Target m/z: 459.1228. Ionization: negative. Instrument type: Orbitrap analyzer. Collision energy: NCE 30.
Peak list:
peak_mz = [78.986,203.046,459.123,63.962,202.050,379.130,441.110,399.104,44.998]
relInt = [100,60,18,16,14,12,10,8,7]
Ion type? [M-H]-. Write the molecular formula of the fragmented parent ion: C22H23N2O7S-. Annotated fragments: 203.046 C10H7N2O3-; 78.986 CH3O2S-; 63.962 O2S-. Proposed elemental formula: C22H24N2O7S. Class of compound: Isoindoles and derivatives / Isoindolines. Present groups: amide, imide, sulfone, methoxy, benzene ring. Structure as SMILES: CCOc1cc(C(CS(C)(=O)=O)N2C(=O)c3cccc(NC(C)=O)c3C2=O)ccc1OC. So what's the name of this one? Apremilast.
